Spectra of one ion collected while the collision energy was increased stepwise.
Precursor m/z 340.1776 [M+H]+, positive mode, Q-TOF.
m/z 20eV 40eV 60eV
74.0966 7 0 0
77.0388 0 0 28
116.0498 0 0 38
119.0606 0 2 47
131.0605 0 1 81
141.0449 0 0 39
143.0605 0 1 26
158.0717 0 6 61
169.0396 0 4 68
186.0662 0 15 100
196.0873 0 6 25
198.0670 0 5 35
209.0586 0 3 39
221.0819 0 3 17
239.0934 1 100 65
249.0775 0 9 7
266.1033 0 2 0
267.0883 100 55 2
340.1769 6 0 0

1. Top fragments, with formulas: 267.0883 C14H11N4O2+; 239.0934 C13H11N4O+; 221.0819 C13H9N4+; 77.0388 C6H5+
2. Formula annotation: C18H21N5O2
3. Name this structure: N-(2-methylpropyl)-3-{4-oxo-1-phenyl-1H,4H,5H-pyrazolo[3,4-d]pyrimidin-6-yl}propanamide
4. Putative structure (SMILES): CC(C)CNC(=O)CCc1nc2c(cnn2-c2ccccc2)c(=O)[nH]1
